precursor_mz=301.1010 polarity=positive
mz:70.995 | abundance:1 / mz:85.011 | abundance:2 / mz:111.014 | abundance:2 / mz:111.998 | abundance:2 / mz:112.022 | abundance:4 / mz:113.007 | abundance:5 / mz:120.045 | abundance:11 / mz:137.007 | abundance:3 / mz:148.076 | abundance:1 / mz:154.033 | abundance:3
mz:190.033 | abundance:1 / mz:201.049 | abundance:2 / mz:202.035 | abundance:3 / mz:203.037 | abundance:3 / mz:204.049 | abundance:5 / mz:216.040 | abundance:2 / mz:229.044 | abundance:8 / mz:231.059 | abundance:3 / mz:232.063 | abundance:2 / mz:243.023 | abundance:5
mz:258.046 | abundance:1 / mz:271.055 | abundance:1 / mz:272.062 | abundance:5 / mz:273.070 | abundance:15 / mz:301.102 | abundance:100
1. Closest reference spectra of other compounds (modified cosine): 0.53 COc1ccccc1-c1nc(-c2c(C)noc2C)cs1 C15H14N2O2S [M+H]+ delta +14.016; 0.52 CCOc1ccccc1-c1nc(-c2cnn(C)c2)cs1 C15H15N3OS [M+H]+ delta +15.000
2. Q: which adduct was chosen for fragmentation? [M+H]+
3. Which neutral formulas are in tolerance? C16H16N2O2S (+1.6 ppm), C13H17FN2O3S (-2.2 ppm), C13H14F6O (-3.9 ppm), C8H15ClF2N6O2 (+8.0 ppm), C7H15F2N6O3P (+8.6 ppm); 49 CHNOPSFCl formulas within 10 ppm
4. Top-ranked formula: C16H16N2O2S
5. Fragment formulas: 273.070 C14H13N2O2S+; 272.062 C14H12N2O2S+; 231.059 C12H11N2OS+; 229.044 C12H9N2OS+; 204.049 C11H10NOS+
6. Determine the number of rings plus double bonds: 10
7. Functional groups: benzene ring, thiazole
8. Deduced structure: CCOc1ccccc1-c1nc(-c2c(C)noc2C)cs1
9. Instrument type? Bruker timsTOF Pro 2
10. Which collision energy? stepped 20/40/60 eV
11. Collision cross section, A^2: 166.8
